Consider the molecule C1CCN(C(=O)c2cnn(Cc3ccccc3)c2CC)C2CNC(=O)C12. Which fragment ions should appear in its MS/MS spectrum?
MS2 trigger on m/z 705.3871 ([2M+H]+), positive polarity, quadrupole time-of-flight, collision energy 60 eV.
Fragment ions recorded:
m/z: 91.055; 97.041; 122.074; 167.073; 187.120
norm. int.: 100; 17; 5; 9; 5
ion: C7H7+; C4H5N2O+; -; C12H9N+; -
Collision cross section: 267.3
